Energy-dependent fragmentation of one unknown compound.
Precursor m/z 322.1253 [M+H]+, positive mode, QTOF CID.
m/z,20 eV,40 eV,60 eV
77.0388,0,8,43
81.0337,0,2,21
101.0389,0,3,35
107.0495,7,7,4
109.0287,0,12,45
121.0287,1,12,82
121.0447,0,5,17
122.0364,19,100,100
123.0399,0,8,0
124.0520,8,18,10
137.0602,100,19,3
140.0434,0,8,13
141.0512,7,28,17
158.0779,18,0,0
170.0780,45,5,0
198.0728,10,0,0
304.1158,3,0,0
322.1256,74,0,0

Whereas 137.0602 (C8H9O2+) is the most intense fragment under gentle conditions, 122.0364 (C7H6O2+) prevails under harsh ones.
1. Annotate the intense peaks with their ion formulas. 198.0728 C10H10F2NO+, 170.0780 C9H10F2N+, 158.0779 C8H10F2N+, 141.0512 C8H7F2+, 140.0434 C8H6F2+, 137.0602 C8H9O2+, 124.0520 C7H8O2+, 122.0364 C7H6O2+
2. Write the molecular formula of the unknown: C17H17F2NO3
3. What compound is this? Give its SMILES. COc1ccccc1OCC(=O)NCCc1cc(F)cc(F)c1
